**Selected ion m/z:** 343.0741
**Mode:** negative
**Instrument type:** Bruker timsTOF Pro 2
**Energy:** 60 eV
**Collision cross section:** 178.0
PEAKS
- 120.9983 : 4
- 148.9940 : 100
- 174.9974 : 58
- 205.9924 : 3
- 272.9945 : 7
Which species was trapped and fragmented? [M-H]-
Which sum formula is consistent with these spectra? C15H15F3N2O2S
Peak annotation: 148.9940 C7H3NOS-
Connectivity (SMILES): C=CCN(CC(F)(F)F)C(=O)c1ccc2c(c1)NC(=O)CCS2
